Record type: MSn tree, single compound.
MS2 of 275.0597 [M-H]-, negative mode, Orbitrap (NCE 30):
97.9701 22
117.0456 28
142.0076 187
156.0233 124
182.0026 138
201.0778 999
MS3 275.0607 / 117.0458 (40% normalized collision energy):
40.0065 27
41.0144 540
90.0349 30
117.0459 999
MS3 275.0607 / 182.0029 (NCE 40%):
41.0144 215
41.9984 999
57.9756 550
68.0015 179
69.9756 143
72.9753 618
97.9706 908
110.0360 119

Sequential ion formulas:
C12H11N4O2S-, minus C6H7N gives C6H4N3O2S-
Formula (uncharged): C12H12N4O2S. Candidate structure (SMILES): Cc1n[nH]c(SCC(=O)Nc2ccccc2)nc1=O.
